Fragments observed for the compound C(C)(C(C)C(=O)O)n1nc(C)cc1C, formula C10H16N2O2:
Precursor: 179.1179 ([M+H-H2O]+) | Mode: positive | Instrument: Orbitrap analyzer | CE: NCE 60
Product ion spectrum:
abundant at m/z 55.0541.
less abundant at m/z 123.0914 86.0033 67.0414 42.0337.
low abundance at m/z 97.0757 82.0649.
